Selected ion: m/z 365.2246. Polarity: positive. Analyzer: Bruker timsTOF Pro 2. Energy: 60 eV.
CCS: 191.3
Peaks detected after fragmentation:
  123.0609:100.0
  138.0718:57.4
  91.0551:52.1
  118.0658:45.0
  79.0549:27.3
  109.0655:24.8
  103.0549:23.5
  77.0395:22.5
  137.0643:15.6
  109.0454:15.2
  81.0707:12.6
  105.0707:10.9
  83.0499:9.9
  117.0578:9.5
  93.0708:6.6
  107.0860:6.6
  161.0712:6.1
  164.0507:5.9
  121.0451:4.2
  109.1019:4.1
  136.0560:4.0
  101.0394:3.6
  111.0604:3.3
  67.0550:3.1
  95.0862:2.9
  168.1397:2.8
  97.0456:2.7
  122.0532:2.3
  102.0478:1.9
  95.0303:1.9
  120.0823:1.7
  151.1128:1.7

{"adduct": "[M+H]+", "diagnostic_ions": "109.0454 = fluorobenzyl", "formula": "C20H29FN2O3", "rdbe": "7", "groups": "methoxy; urea; benzene ring; aryl fluoride", "smiles": "c1cc(CNC(=O)NC2CCC3(CCOCC3)CC2)cc(COC)c1F"}
